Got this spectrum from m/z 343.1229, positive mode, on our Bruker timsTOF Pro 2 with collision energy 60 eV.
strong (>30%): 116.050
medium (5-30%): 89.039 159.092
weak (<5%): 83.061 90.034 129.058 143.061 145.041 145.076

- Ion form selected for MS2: [M+H]+
- Assigned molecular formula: C17H18N4O2S
- Propose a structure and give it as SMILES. N#Cc1ccc(CN2CCN(S(=O)(=O)c3cccnc3)CC2)cc1
- Proposed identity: 4-{[4-(pyridine-3-sulfonyl)piperazin-1-yl]methyl}benzonitrile
